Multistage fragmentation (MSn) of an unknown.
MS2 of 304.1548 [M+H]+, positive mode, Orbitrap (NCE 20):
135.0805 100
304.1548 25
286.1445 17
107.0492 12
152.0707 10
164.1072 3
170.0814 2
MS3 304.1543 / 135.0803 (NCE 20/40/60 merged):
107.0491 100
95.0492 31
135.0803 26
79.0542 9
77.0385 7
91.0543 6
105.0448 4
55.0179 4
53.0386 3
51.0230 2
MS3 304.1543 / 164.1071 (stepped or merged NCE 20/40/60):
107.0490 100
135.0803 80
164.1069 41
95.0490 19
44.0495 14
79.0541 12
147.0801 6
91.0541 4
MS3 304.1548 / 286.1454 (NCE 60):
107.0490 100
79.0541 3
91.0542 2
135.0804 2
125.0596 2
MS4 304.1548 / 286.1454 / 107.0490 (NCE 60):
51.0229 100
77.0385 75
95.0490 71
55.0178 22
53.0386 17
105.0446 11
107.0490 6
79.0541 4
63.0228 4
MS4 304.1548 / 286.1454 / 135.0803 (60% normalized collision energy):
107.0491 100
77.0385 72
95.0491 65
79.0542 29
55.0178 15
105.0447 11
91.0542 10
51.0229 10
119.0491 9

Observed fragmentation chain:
C17H22NO4+, minus C8H11NO3 gives C9H11O+
C17H22NO4+, minus C7H8O3 gives C10H14NO+
C17H22NO4+, minus H2O gives C17H20NO3+, minus C10H13NO2 gives C7H7O+
C17H22NO4+, minus H2O gives C17H20NO3+, minus C8H9NO2 gives C9H11O+
FORMULA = C17H21NO4
CLASS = Benzene and substituted derivatives / Phenethylamines
SMILES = CC(Cc1ccc(O)cc1)NCC(O)c1cc(O)cc(O)c1
NAME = fenoterol
